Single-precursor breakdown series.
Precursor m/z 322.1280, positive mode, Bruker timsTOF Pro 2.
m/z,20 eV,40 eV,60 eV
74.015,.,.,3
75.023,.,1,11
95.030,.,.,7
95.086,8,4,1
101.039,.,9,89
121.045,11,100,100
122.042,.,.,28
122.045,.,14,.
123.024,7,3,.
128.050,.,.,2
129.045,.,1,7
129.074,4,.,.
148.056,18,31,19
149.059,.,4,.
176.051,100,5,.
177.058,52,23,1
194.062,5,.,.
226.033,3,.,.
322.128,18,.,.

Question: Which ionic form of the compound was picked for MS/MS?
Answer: [M+H]+
Question: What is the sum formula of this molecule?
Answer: C17H20FNO2S
Question: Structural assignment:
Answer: O=S(Cc1coc(-c2cccc(F)c2)n1)CC1CCCCC1
